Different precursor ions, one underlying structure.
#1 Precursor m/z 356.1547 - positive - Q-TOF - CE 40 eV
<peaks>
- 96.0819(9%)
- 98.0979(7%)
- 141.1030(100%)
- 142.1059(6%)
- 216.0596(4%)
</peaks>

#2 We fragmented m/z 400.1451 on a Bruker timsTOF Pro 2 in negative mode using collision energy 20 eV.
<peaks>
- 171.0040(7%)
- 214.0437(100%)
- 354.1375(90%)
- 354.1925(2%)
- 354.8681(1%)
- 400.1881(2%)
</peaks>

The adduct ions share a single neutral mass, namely 355.1474 from 356.1547 as [M+H]+, 355.1469 from 400.1451 as [M+HCOO]-.
1. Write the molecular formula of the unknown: C17H23ClFN3O2
2. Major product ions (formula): from the [M+HCOO]- precursor, 354.1375 C17H22ClFN3O2-; 214.0437 C10H10ClFNO-
3. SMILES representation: O=C(NCC1CCCNC1)N1CCOC(c2ccc(F)c(Cl)c2)C1
